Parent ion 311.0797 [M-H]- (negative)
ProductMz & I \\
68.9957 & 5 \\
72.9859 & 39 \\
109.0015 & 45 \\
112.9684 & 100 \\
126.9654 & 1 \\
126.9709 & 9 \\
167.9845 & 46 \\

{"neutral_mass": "312.0868", "candidate_formulas": "C10H15F3N4O2S (+0.6 ppm), C15H12F4N2O (-5.1 ppm), C12H16ClF3N2O2 (+5.6 ppm), C11H18ClFN2O5 (-5.9 ppm); 56 CHNOPSFCl formulas within 10 ppm", "formula": "C10H15F3N4O2S", "fragments": "167.9845 C3HF3N3S-; 68.9957 CF3-", "groups": "alcohol; urea; trifluoromethyl", "smiles": "CC(C)(O)C(C)(C)NC(=O)Nc1nnc(C(F)(F)F)s1", "instrument": "Bruker timsTOF Pro 2", "collision_energy": "60 eV", "ccs": "165.7"}
